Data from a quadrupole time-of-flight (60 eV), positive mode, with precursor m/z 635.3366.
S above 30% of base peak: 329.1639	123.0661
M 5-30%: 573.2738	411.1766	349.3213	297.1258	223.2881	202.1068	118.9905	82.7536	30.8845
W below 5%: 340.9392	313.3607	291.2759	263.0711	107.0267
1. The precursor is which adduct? [2M+Na]+
2. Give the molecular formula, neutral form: C17H23FN2O2
3. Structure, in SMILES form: O1CCCC1CNC(=O)C1CCCN1Cc1ccc(F)cc1
4. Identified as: 1-[(4-fluorophenyl)methyl]-N-[(oxolan-2-yl)methyl]pyrrolidine-2-carboxamide
